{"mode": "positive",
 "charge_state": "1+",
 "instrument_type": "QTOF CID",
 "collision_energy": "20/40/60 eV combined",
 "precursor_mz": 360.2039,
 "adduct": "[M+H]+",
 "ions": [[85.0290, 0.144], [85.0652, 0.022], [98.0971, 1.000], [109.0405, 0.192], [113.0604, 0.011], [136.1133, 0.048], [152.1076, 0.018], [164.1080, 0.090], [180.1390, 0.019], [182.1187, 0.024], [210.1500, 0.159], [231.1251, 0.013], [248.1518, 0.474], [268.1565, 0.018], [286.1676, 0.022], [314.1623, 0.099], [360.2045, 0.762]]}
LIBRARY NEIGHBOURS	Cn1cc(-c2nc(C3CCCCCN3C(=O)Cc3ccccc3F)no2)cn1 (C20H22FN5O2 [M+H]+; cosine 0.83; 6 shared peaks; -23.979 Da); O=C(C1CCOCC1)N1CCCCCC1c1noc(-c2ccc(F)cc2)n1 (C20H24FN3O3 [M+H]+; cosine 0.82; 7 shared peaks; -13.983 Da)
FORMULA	C18H25N5O3
FRAGMENTS	248.1518 C12H18N5O+, 210.1500 C12H20NO2+, 109.0405 C5H5N2O+, 98.0971 C6H12N+, 85.0290 C4H5O2+
SMILES	CCOC1CC1C(=O)N1CCCCCC1c1noc(-c2cnn(C)c2)n1
NAME	1-(2-ethoxycyclopropanecarbonyl)-2-[5-(1-methyl-1H-pyrazol-4-yl)-1,2,4-oxadiazol-3-yl]azepane
